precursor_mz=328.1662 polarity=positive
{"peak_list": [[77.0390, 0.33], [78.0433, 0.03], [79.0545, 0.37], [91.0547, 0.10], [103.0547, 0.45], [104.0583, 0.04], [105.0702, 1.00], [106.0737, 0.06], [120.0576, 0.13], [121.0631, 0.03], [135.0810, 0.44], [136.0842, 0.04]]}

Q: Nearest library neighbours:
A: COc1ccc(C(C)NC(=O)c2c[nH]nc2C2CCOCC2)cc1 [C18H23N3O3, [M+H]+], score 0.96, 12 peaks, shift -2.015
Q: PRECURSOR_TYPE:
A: [M+H]+
Q: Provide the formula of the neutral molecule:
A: C18H21N3O3
Q: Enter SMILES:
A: CCCc1nc(-c2noc(CC(C)c3ccccc3OC)n2)co1
Q: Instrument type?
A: Bruker timsTOF Pro 2
Q: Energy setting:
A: 60 eV
Q: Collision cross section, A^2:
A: 175.7
